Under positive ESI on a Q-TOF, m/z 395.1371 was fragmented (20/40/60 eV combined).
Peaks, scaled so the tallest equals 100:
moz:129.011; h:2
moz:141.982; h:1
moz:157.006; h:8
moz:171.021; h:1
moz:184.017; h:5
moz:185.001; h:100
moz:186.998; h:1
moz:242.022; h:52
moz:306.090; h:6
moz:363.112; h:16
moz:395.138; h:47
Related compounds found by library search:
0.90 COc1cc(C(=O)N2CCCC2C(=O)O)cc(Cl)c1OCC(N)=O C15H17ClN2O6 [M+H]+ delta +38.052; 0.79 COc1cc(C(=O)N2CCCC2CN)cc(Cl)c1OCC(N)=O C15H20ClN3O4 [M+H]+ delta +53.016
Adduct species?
[M+H]+
Formula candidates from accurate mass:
C19H23ClN2O5 (+0.7 ppm), C20H18F4N2O2 (-1.6 ppm), C11H20F5N6O2P (-1.8 ppm); 157 CHNOPSFCl formulas within 10 ppm
Molecular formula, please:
C19H23ClN2O5
Which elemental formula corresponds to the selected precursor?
C19H24ClN2O5+
Exercise: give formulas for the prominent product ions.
363.112 C18H20ClN2O4+, 306.090 C16H17ClNO3+, 242.022 C10H9ClNO4+, 185.001 C8H6ClO3+, 157.006 C7H6ClO2+
From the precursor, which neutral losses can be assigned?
CH4O (methanol) to 363.112
SMILES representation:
COc1cc(C(=O)N2CC3CC4CC3C2C4OC)cc(Cl)c1OCC(N)=O
